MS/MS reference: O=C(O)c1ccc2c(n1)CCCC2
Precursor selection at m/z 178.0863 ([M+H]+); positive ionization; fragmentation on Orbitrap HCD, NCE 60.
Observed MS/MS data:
79.0540 25
86.0033 14
91.0540 11
103.0541 9 C8H7+
104.0493 27 C7H6N+
105.0697 62
115.0541 42 C9H7+
117.0572 100 C8H7N+
130.0651 20 C9H8N+
131.0729 12 C9H9N+
132.0807 45 C9H10N+
150.0914 27 C9H12NO+
